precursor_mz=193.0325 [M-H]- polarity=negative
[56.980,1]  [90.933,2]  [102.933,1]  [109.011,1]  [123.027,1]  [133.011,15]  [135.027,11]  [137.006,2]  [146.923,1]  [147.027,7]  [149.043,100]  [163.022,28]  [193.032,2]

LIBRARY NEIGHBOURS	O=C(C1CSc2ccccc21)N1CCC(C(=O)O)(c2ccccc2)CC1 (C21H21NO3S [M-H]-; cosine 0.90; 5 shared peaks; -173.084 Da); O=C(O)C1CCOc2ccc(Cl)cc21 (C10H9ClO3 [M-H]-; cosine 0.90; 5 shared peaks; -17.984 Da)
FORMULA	C10H10O2S
PRECURSOR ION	C10H9O2S-
FRAGMENTS	163.022 C9H7OS-; 149.043 C9H9S-; 133.011 C8H5S-
NEUTRAL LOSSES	CH2O (formaldehyde) to 163.022; CO2 (carbon dioxide) to 149.043
NAME	Thiochroman-4-carboxylic Acid
SMILES	O=C(O)C1CCSc2ccccc21
INSTRUMENT	Orbitrap ID-X
COLLISION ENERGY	stepped or merged NCE 15/20/60
